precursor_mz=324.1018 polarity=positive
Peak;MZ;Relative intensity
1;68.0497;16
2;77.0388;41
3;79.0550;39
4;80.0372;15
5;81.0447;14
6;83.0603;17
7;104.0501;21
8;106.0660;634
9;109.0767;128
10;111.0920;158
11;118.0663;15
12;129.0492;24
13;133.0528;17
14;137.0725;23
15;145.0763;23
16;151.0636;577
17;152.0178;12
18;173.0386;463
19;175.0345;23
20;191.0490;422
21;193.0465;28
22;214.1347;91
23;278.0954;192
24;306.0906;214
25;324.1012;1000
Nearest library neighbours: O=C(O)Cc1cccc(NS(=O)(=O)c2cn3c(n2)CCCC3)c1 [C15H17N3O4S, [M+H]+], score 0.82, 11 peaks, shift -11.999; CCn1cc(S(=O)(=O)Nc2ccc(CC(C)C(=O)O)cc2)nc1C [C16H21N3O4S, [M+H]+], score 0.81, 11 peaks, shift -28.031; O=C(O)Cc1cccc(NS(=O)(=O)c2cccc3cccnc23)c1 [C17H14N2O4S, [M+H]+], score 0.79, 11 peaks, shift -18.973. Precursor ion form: [M+H]+. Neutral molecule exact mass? 323.0940. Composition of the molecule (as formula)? C14H17N3O4S. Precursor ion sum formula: C14H18N3O4S+. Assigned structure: C(C(=O)O)c1cccc(NS(=O)(=O)c2cn(CC)c(C)n2)c1. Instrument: Bruker timsTOF Pro 2. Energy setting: 20/40/60 eV combined. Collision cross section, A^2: 167.1.
